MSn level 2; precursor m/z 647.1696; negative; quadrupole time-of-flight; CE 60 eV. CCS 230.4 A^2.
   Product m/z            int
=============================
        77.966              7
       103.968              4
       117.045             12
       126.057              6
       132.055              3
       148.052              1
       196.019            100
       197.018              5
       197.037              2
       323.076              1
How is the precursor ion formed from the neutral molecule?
[2M-H]-
Determine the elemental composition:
C13H16N4O4S
Give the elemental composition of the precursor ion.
C26H31N8O8S2-
Which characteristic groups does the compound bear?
amide, alcohol, sulfonamide, pyridine, imidazole
Enter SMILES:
NS(=O)(=O)c1nc(C(=O)NCC(O)C2CC2)n2ccccc12
